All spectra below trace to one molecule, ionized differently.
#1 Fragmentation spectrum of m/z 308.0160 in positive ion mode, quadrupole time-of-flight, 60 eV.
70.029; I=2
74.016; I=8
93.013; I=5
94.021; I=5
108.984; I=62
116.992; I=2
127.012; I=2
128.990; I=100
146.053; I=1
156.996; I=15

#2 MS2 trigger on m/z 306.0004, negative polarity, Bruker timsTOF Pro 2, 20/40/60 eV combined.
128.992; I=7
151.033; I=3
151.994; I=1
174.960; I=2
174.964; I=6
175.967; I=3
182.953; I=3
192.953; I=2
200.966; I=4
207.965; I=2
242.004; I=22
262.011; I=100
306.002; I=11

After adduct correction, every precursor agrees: 307.0087 from 308.0160 as [M+H]+; 307.0077 from 306.0004 as [M-H]-.
Chemical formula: C11H11ClFNO4S
Major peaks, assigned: from the [M+H]+ precursor, 128.990 C6H3ClF+; 108.984 C6H2Cl+; 94.021 C6H3F+; 93.013 C6H2F+
Translate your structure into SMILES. O=S(=O)(c1cccc(Cl)c1F)N1CCC(C(=O)O)C1
Annotated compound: 1-(3-chloro-2-fluorobenzenesulfonyl)pyrrolidine-3-carboxylic acid
